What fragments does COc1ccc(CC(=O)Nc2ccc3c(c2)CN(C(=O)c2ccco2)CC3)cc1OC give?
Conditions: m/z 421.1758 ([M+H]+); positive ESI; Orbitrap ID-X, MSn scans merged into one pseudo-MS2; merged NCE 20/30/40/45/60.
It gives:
- over 30%: 95.0127 [C5H3O2+]	107.0490 [C7H7O+]	120.0807 [C8H10N+]	151.0752 [C9H11O2+]	243.1128 [C14H15N2O2+]	421.1755 [C24H25N2O5+]
- 5 to 30%: 51.0229 [C4H3+]	77.0385 [C6H5+]	78.0464 [C6H6+]	79.0542 [C6H7+]	89.0385 [C7H5+]	90.0463 [C7H6+]	91.0541 [C7H7+]	93.0572 [C6H7N+]	103.0541 [C8H7+]	105.0335 [C7H5O+]	106.0412 [C7H6O+]	108.0568 [C7H8O+]	135.0439 [C8H7O2+]	175.0866 [C10H11N2O+]
